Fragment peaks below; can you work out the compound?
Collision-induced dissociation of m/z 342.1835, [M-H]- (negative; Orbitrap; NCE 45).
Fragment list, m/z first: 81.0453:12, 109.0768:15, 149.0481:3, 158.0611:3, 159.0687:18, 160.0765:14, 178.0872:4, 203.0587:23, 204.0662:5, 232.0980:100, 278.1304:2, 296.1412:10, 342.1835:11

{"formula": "C19H25N3O3", "smiles": "CCOC(=O)C1=C(C)NC2=C(C(=O)CCC2)C1c1cnn(CC)c1C", "name": "ethyl 4-(1-ethyl-5-methyl-1H-pyrazol-4-yl)-2-methyl-5-oxo-1,4,5,6,7,8-hexahydro-3-quinolinecarboxylate"}
